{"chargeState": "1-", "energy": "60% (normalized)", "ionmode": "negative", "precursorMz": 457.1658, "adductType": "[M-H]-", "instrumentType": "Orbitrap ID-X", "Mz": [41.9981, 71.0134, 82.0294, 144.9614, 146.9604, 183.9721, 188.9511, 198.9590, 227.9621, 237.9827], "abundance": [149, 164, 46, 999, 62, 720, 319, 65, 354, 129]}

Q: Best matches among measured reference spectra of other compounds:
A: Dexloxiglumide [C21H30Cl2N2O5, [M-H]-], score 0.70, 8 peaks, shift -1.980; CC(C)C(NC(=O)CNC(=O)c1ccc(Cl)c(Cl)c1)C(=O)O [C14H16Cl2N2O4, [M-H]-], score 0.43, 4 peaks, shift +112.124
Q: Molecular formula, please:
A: C22H32Cl2N2O4
Q: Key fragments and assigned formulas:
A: 227.9621 C9H4Cl2NO2-, 183.9721 C8H4Cl2N-, 144.9614 C6H3Cl2-, 71.0134 C3H3O2-, 41.9981 CNO-
Q: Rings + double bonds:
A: 7
Q: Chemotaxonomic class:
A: Carboxylic acids and derivatives / Amino acids, peptides, and analogues
Q: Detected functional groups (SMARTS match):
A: carboxylic acid, amide, benzene ring, aryl chloride
Q: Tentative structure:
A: CCCCCN(CCCCC)C(=O)C(CCC(=O)O)NC(=O)c1ccc(Cl)c(Cl)c1
Q: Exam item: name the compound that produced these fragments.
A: Lorglumide
